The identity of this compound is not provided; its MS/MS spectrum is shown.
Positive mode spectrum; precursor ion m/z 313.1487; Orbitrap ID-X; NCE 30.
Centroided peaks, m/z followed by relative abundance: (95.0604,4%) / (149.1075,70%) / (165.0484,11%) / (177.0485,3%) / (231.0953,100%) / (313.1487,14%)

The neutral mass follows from [M+H]+ as 313.1487 - 1.0073 = 312.1414 Da.
Neutral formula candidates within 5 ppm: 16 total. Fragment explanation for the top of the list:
C17H20N4S +1.8 ppm, 100%
C14H21FN4OS -1.9 ppm, 100%
C16H22ClFN2O +3.1 ppm, 98%
Candidate C17H20N4S preferred (+1.8 ppm, RDBE 10); candidates such as C14H21FN4OS achieve the same coverage only with more heteroatom kinds.
Interpreting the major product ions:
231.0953 C13H15N2S+, loss of C4H6N2
177.0485 C9H9N2S+, loss of C8H12N2
165.0484 C8H9N2S+, loss of C9H12N2
149.1075 C9H13N2+, loss of C8H8N2S
95.0604 C5H7N2+, loss of C12H14N2S
Assign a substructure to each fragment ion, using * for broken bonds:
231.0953 *C1CCCCN1c1nc2c(C)cccc2s1
177.0485 *CN(*)c1nc2c(C)cccc2s1
165.0484 *N(*)c1nc2c(C)cccc2s1
149.1075 *CCCCC(*)c1cnn(C)c1
What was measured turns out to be Cc1cccc2sc(N3CCCCC3c3cnn(C)c3)nc12, i.e. C17H20N4S.
